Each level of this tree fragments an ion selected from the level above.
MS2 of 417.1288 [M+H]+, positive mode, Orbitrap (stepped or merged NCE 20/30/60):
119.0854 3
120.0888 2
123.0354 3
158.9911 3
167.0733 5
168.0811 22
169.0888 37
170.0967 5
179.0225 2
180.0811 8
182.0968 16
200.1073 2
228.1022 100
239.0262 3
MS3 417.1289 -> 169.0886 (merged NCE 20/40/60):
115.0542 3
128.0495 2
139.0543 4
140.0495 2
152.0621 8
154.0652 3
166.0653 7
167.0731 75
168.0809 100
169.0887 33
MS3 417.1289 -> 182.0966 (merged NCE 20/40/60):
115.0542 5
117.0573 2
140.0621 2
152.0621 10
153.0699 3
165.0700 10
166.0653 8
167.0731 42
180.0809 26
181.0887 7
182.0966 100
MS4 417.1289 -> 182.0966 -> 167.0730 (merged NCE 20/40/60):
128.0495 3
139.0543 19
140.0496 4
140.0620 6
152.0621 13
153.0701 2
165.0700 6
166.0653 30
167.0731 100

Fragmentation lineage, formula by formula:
C21H22FN2O4S+ -(C8H10FNO4S)-> C13H12N+ -(CH3)-> C12H9N+
1. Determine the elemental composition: C21H21FN2O4S
2. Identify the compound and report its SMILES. CN(C1CCc2c(c3ccccc3n2CC(=O)O)C1)S(=O)(=O)c1ccc(F)cc1
